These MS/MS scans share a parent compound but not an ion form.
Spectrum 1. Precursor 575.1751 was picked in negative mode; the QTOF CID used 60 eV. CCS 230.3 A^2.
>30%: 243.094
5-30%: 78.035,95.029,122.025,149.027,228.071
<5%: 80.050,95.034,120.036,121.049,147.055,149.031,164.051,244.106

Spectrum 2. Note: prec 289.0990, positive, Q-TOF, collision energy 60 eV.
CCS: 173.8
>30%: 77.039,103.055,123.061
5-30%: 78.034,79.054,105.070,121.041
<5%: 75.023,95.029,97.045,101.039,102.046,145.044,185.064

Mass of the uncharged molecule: 288.0912 from 575.1751 as [2M-H]-, 288.0917 from 289.0990 as [M+H]+.
formula: C15H13FN2O3
fragments: from the [2M-H]- precursor, 243.094 C14H12FN2O-; 122.025 C6H4NO2-; 95.029 C6H4F-; 78.035 C5H4N-
smiles: CC(NC(=O)c1ccnc(C(=O)O)c1)c1ccc(F)cc1
name: 4-{[1-(4-fluorophenyl)ethyl]carbamoyl}pyridine-2-carboxylic acid
